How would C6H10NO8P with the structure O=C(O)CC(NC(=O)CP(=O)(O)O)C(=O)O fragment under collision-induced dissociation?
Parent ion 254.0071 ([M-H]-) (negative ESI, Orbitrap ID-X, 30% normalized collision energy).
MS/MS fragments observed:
235.995[3]
138.980[27]
137.996[94]
132.030[75]
120.969[22]
115.003[5]
96.969[22]
95.985[22]
94.990[9]
88.040[7]
78.959[100]
76.979[2]
